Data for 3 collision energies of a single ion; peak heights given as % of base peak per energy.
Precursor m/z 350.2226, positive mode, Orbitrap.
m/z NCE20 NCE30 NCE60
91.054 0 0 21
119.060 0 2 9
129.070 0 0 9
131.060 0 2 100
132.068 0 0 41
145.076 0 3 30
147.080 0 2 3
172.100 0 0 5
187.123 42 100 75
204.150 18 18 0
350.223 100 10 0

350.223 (C22H28N3O+) dominates at low energy and 131.060 (C8H7N2+) at high energy.
- How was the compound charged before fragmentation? [M+H]+
- Fragment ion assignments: 204.150 C12H18N3+, 187.123 C12H15N2+, 145.076 C9H9N2+, 132.068 C8H8N2+, 131.060 C8H7N2+, 91.054 C7H7+
- Top-ranked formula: C22H27N3O
- Molecular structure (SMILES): CC(C)CC(NC(=O)CCCc1ccccc1)c1nc2ccccc2[nH]1
